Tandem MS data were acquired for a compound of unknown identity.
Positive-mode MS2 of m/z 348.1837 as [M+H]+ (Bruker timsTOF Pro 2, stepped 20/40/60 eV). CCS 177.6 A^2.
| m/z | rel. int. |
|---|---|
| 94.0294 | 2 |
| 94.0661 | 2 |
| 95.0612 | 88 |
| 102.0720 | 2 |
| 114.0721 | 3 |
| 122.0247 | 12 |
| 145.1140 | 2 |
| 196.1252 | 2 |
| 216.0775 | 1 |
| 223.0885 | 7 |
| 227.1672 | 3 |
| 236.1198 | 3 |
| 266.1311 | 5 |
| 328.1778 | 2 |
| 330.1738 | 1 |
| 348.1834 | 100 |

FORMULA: C17H22FN5O2
GROUPS: amide; phenol; tertiary amine; pyridine; pyrrolidine; imidazole
SMILES: CN(CC1CC(F)CN1Cc1nccn1C)C(=O)c1ccc(O)nc1
